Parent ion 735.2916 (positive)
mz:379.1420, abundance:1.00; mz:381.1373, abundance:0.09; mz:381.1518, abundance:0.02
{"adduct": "[2M+Na]+", "formula": "C15H24N4O4S", "rdbe": "6", "instrument": "Bruker timsTOF Pro 2", "collision_energy": "40 eV", "ccs": "259.1"}
